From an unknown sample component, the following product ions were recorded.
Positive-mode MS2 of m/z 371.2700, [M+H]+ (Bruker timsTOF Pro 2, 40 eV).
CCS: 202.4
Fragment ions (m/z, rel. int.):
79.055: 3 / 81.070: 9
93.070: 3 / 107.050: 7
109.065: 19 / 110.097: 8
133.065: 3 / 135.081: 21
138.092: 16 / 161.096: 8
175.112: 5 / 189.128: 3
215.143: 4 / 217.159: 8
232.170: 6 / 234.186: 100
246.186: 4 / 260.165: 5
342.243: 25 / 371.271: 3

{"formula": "C23H34N2O2", "name": "1-{4-[2-(4-ethoxyphenyl)ethyl]piperidine-1-carbonyl}-6-azaspiro[2.5]octane", "smiles": "CCOc1ccc(CCC2CCN(C(=O)C3CC34CCNCC4)CC2)cc1"}
